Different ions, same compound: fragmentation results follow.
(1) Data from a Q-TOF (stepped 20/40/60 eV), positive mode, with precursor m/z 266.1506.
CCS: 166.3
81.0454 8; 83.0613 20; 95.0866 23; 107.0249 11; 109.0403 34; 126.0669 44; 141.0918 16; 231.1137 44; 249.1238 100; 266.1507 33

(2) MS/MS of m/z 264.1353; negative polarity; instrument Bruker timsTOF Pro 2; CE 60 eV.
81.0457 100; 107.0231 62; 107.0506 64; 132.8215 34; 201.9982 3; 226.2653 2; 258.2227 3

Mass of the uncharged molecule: 265.1433 from 266.1506 as [M+H]+, 265.1426 from 264.1353 as [M-H]-.
- What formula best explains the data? C13H19N3O3
- Key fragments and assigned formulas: from the [M-H]- precursor, 107.0506 C7H7O-, 107.0231 C5H3N2O-, 81.0457 C4H5N2-
- Report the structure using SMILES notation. CCC1CC(C(=O)Nc2c[nH]c(C(N)=O)c2)CCO1
